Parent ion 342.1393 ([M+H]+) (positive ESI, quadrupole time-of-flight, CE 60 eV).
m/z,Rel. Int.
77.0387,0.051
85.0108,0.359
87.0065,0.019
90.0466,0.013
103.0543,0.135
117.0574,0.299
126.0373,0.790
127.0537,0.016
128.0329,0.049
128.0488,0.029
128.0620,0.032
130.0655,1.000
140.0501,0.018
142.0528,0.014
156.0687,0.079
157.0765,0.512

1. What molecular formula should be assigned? C17H19N5OS
2. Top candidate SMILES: Cc1nc(C(C)NC(=O)NCc2ccccc2-n2cccn2)cs1
3. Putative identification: 3-[1-(2-methyl-1,3-thiazol-4-yl)ethyl]-1-{[2-(1H-pyrazol-1-yl)phenyl]methyl}urea
